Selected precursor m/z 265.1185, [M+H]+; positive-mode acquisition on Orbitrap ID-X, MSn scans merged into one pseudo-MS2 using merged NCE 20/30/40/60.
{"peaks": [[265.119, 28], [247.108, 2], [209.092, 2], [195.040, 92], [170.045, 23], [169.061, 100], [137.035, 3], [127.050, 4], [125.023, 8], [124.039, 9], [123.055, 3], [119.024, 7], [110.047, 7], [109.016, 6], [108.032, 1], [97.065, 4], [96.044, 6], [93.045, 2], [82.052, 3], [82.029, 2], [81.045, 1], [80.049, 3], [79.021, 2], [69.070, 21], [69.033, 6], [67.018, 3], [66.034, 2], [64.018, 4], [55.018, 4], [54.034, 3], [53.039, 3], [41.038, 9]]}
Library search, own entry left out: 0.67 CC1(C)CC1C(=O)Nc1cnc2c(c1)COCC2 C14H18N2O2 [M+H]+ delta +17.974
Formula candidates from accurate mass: C13H16N2O4 (+0.8 ppm), C11H18F2N2OS (+1.6 ppm), C8H17ClN6O2 (+4.1 ppm), C14H12N6 (-4.2 ppm); 7 CHNOPSFCl formulas within 5 ppm
Empirical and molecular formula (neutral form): C13H16N2O4
Interpreted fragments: 195.040 C8H7N2O4+, 169.061 C7H9N2O3+, 69.070 C5H9+
Give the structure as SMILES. COC(=O)c1cnc(NC(=O)C(C)C2CC2)c(O)c1
